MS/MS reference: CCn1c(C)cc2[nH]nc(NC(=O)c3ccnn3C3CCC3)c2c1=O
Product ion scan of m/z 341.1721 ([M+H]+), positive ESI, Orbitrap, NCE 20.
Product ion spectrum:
341.1714	257
323.1612	41
287.1250	86
247.1552	81
167.0814	85
149.0708	999
95.0239	29
